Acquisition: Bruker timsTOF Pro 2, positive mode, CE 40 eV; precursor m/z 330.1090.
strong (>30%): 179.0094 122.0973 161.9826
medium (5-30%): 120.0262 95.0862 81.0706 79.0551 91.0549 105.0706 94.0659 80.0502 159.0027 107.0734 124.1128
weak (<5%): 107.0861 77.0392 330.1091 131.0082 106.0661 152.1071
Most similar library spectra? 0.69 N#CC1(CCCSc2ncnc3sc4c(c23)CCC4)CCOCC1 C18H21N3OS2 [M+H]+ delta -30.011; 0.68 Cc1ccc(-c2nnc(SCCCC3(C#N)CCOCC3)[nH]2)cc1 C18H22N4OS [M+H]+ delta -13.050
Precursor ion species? [M+H]+
Monoisotopic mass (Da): 329.1010
Formulas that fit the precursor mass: C14H17F2N3O2S (+2.3 ppm), C14H20FN3OS2 (-4.4 ppm), C16H18ClF2NO2 (+7.0 ppm), C12H21ClFNO6 (-7.4 ppm), C15H16N5O2P (-7.4 ppm); 61 CHNOPSFCl formulas within 10 ppm
Molecular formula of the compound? C14H17F2N3O2S
Major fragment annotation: 179.0094 C5H5F2N2OS+, 161.9826 C5H2F2NOS+, 95.0862 C7H11+
Structure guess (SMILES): N#CC1(CCCSc2nc(O)cc(C(F)F)n2)CCOCC1
